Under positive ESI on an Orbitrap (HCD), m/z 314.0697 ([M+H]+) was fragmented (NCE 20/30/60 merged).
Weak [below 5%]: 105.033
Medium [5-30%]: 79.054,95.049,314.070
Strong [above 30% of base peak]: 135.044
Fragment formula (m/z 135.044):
C8H7O2+
Mass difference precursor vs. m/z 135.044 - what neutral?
C8H6ClN3
Which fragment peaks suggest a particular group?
135.044 = methylenedioxybenzyl or methoxybenzoyl
State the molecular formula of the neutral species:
C16H12ClN3O2
Rings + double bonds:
12
State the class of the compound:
Organoheterocyclic compounds > Diazanaphthalenes > Benzodiazines
Structural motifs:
aniline nitrogen; benzene ring; pyrimidine; aryl chloride
Record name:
MBCQ
Candidate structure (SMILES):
Clc1ccc2ncnc(NCc3ccc4c(c3)OCO4)c2c1
